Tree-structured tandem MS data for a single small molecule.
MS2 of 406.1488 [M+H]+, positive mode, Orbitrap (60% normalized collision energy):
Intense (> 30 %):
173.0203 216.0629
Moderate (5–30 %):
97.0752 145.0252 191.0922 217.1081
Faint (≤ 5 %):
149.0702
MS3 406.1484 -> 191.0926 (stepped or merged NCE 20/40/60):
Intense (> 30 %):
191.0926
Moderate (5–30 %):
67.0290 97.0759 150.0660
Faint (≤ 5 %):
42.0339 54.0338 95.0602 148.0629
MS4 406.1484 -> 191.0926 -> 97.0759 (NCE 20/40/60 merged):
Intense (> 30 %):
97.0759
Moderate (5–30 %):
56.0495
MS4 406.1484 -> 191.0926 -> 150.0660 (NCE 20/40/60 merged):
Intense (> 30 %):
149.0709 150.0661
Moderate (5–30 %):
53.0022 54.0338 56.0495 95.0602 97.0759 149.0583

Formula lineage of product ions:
C19H19F3N5O2+ -(C10H8F3NO)-> C9H11N4O+ -(C4H2N2O)-> C5H9N2+
C19H19F3N5O2+ -(C10H8F3NO)-> C9H11N4O+ -(C2H3N)-> C7H8N3O+
1. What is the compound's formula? C19H18F3N5O2
2. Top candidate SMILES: Cc1cc(C)n(-c2ccc(=O)n(CCNC(=O)c3cccc(C(F)(F)F)c3)n2)n1
